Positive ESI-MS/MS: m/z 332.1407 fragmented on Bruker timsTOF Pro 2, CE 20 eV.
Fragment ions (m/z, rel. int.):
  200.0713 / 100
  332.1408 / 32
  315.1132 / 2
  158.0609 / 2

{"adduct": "[M+H]+", "formula": "C17H18FN3O3", "smiles": "NC(=O)C1CC(F)CN1C(=O)CCc1ncc(-c2ccccc2)o1", "name": "(2S,4R)-4-fluoro-1-[3-(5-phenyl-1,3-oxazol-2-yl)propanoyl]pyrrolidine-2-carboxamide"}
